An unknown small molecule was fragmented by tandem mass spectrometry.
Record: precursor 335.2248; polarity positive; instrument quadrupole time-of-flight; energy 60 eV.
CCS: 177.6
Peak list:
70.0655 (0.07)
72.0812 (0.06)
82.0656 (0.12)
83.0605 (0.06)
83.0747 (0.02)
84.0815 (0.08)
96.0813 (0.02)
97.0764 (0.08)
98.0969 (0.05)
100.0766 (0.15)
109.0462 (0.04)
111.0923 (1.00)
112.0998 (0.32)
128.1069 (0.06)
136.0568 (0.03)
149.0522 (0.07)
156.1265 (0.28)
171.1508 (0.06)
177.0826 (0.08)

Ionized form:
[M+H]+
Neutral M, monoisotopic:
334.2169
Fragment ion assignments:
177.0826 C10H10FN2+, 156.1265 C8H16N2O+, 112.0998 C6H12N2+, 111.0923 C6H11N2+, 100.0766 C5H10NO+, 97.0764 C5H9N2+, 84.0815 C5H10N+, 82.0656 C5H8N+
What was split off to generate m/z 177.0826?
C8H18N2O
Formula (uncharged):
C18H27FN4O
Assigned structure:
CCn1c(CN2CCN(CC(C)O)C(C)C2)nc2cc(F)ccc21
